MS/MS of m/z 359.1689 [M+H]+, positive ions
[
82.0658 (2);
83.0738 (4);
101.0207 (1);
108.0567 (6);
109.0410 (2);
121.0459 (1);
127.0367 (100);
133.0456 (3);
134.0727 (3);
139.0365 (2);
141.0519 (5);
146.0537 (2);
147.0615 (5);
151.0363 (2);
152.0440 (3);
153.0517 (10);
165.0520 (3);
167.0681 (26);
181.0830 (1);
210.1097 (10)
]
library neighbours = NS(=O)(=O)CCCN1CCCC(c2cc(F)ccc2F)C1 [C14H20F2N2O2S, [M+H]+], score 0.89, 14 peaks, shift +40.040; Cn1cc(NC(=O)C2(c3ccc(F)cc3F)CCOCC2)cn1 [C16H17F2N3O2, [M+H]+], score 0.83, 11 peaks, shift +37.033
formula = C19H20F2N4O
fragments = 167.0681 C10H9F2+; 153.0517 C9H7F2+; 127.0367 C7H5F2+
groups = tertiary amine; benzene ring; piperidine; pyrazole; aryl fluoride
smiles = Cn1cc(-c2cc(CN3CCCC(c4cc(F)ccc4F)C3)on2)cn1
instrument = Bruker timsTOF Pro 2
collision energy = 60 eV
ccs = 192.4
